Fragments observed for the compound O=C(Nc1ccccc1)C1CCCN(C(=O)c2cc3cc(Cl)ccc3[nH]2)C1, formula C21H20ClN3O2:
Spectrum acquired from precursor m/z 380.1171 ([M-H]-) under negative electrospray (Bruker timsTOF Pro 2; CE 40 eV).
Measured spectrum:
big peaks at m/z 150.011 [C8H5ClN-],193.017 [C9H6ClN2O-].
mid-size peaks at m/z 92.050 [C6H6N-],174.093 [C11H12NO-],175.007 [C9H4ClN2-],186.092 [C12H12NO-],205.017 [C10H6ClN2O-],215.038 [C12H8ClN2-].
small peaks at m/z 203.118 [C12H15N2O-],219.033 [C11H8ClN2O-],287.059 [C15H12ClN2O2-],380.118 [C21H19ClN3O2-].
